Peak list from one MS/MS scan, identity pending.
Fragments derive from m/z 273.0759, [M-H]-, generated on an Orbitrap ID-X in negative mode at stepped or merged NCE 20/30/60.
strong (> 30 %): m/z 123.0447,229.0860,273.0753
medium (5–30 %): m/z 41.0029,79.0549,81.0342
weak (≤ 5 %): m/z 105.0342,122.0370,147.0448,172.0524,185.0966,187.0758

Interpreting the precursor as [M-H]- gives M = 273.0759 + 1.0073, i.e. 274.0832 Da.
Searched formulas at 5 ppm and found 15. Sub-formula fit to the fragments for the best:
C9H15N4O4P +0.3 ppm, 99%
C13H16F2O2S -2.7 ppm, 100%
C15H14O5 -3.5 ppm, 100%
Candidate C15H14O5 preferred (-3.5 ppm, RDBE 9); candidates such as C13H16F2O2S achieve the same coverage only with more heteroatom kinds.
Working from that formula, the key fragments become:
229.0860 C14H13O3-, loss of carbon dioxide (CO2)
187.0758 C12H11O2-, loss of C3H2O3
123.0447 C7H7O2-, loss of C8H6O3
105.0342 C7H5O-, loss of C8H8O4
81.0342 C5H5O-, loss of C10H8O4
79.0549 C6H7-, loss of C9H6O5
What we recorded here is 10-deoxygerfelin, with formula C15H14O5 and SMILES Cc1cc(O)cc(Oc2cc(C)c(C(=O)O)c(O)c2)c1.
To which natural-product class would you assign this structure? Shikimates and Phenylpropanoids; Phenolic acids (C6-C1)
What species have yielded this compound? Aspergillus fumigatus
